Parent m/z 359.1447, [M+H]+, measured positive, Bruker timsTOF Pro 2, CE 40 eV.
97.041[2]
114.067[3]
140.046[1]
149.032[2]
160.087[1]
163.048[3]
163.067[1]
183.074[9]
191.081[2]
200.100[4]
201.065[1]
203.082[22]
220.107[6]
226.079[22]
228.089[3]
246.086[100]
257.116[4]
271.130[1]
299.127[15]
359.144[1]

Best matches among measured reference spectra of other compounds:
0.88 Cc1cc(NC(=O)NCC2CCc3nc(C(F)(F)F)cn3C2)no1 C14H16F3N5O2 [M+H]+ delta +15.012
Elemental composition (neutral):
C14H17F3N6O2
Peak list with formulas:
299.127 C14H15N6O2+; 246.086 C10H11F3N3O+; 220.107 C9H13F3N3+
Functional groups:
urea, imidazole, trifluoromethyl
Structure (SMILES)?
Cc1nc(CNC(=O)NCC2CCc3nc(C(F)(F)F)cn3C2)no1
